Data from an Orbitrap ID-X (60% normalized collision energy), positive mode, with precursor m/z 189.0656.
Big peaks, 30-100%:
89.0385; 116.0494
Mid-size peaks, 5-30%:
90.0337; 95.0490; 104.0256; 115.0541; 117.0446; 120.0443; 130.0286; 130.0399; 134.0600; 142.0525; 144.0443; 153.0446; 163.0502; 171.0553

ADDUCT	[M+H]+
FORMULA	C10H8N2O2
SMILES	O=C(O)c1ccccc1-n1cccn1
NAME	2-(1H-pyrazol-1-yl)benzoic acid
